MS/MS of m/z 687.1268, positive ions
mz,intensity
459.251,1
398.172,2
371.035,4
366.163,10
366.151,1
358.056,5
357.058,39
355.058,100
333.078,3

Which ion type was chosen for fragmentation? [2M+Na]+
Top-ranked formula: C15H13ClN4O3
Which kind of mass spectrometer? Bruker timsTOF Pro 2
Collision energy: 20 eV
CCS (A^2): 254.4
